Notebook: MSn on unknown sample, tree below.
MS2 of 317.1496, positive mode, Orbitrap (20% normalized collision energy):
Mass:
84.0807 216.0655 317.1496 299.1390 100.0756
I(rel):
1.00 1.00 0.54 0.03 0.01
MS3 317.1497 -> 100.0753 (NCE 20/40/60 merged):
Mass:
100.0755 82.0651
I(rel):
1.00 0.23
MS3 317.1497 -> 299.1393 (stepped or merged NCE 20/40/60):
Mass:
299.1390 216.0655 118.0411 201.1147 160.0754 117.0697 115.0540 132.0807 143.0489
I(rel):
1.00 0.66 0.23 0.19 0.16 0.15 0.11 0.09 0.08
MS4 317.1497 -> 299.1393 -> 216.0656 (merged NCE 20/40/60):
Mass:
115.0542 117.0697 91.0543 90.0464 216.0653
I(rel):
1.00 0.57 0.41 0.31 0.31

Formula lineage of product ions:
C17H21N2O4+ -(C12H11NO3)-> C5H10NO+
C17H21N2O4+ -(H2O)-> C17H19N2O3+ -(C5H9N)-> C12H10NO3+
Q: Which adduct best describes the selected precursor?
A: [M+H]+
Q: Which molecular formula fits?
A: C17H20N2O4
Q: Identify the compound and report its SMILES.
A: O=C1CC(Cc2ccc(C(=O)N3CCCC3CO)cc2)C(=O)N1
